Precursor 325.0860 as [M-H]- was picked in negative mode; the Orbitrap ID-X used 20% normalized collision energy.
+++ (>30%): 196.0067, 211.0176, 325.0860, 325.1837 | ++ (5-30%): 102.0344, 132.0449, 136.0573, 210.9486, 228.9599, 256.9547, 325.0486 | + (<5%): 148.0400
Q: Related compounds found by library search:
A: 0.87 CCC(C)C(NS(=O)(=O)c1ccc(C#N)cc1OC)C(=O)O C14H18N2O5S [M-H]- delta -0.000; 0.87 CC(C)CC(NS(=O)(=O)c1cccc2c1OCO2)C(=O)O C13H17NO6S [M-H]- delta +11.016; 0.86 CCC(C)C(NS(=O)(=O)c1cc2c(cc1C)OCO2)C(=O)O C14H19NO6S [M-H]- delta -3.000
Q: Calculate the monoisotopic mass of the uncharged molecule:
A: 326.0936
Q: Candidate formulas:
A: C17H14F4O2 (+0.9 ppm), C14H18N2O5S (-1.1 ppm), C15H11FN6O2 (+1.6 ppm), C13H24FO2PS2 (-2.0 ppm), C15H19O6P (+4.1 ppm); 37 CHNOPSFCl formulas within 5 ppm
Q: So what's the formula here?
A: C14H18N2O5S
Q: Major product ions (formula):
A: 211.0176 C8H7N2O3S-; 196.0067 C8H6NO3S-; 102.0344 C7H4N-
